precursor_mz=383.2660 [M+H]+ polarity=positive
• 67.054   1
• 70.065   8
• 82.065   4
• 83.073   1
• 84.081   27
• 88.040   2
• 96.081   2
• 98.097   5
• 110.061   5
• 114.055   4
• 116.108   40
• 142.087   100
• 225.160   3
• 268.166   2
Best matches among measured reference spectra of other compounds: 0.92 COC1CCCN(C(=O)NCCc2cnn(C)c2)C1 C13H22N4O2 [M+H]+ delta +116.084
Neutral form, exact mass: 382.2580
What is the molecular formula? C19H34N4O4
Which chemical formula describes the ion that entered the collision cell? C19H35N4O4+
Give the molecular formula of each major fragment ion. 142.087 C7H12NO2+; 116.108 C6H14NO+; 84.081 C5H10N+
Structure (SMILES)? COC1CCN(C(=O)NCC2(NC(=O)N3CCC(OC)CC3)CCC2)CC1
Instrument: Bruker timsTOF Pro 2
Energy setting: 40 eV
CCS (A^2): 200.9
